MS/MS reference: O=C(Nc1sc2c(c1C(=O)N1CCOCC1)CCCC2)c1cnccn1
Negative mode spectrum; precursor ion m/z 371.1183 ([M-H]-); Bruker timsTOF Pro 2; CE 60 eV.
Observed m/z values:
STRONG: m/z 79.0305 [C4H3N2-] 116.0532 150.0009 176.0156 178.0326 [C9H8NOS-] 178.0385 229.0966
MEDIUM: m/z 118.0672 177.0249 222.0675 224.0800 258.0715 [C13H12N3OS-]
CCS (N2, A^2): 188.2
